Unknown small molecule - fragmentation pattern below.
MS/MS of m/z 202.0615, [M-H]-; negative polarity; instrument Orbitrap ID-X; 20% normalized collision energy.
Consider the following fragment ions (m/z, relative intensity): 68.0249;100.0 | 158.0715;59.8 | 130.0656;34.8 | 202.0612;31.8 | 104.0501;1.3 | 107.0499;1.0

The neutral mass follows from [M-H]- as 202.0615 + 1.0073 = 203.0688 Da.
Neutral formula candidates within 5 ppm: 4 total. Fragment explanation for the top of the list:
C7H13ClF3N -0.4 ppm, 1%
C5H10ClN7 +0.8 ppm, 51%
C5H9F4N3O +3.0 ppm, 1%
C10H9N3O2 -3.4 ppm, 100%
With C10H9N3O2, the peak at m/z 158.0715 becomes C9H8N3-; with C5H10ClN7 it stays unassigned.
Looks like C10H9N3O2 is the answer: fragments fit, -3.4 ppm, RDBE 8.
The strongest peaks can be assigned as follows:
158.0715 C9H8N3-, loss of carbon dioxide (CO2)
68.0249 C2H2N3-, loss of C8H6O2
This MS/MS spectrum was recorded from O=C(O)c1cccc(Cn2ccnn2)c1, which has the formula C10H9N3O2.
